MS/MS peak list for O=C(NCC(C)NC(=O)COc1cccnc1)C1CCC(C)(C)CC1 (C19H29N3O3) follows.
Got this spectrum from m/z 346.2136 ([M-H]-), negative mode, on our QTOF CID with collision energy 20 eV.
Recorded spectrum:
BIG PEAKS (over 30%): 208.1092 288.2096 346.2149. MID-SIZE PEAKS (5 to 30%): 155.1070. SMALL PEAKS (up to 5%): 94.0298 151.0509 169.1231 176.0827.
Ion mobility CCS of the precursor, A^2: 186.4
